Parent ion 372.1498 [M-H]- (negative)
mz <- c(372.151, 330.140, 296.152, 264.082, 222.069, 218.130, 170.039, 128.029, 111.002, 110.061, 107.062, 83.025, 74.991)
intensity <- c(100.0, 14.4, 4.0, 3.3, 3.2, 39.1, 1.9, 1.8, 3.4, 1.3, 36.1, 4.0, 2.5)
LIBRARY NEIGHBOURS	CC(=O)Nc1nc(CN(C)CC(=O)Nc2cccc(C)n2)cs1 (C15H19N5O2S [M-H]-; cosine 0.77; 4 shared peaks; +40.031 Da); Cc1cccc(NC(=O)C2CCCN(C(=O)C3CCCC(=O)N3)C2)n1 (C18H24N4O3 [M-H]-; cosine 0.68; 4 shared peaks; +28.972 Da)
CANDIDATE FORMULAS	C18H23N5O2S (-0.5 ppm), C15H21F2N5O4 (+2.5 ppm), C14H29ClFN3O3S (-8.4 ppm); 73 CHNOPSFCl formulas within 10 ppm
FORMULA	C18H23N5O2S
FRAGMENTS	330.140 C16H20N5OS-; 264.082 C12H14N3O2S-; 218.130 C12H16N3O-; 111.002 C4H3N2S-; 107.062 C6H7N2-
NAME	1-[(2-acetamido-1,3-thiazol-4-yl)methyl]-N-(6-methylpyridin-2-yl)piperidine-3-carboxamide
SMILES	C1CCC(C(=O)Nc2cccc(C)n2)CN1Cc1csc(NC(C)=O)n1
INSTRUMENT	Bruker timsTOF Pro 2
COLLISION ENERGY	stepped 20/40/60 eV
CCS	194.5
